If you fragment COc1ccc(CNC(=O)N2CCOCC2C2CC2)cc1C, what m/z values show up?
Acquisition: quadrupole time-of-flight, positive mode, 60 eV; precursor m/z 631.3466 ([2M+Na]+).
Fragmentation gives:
m/z=150.089 | I=0.035 / m/z=152.070 | I=0.052 / m/z=289.155 | I=0.039 / m/z=327.168 | I=1.000
CCS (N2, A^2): 242.4
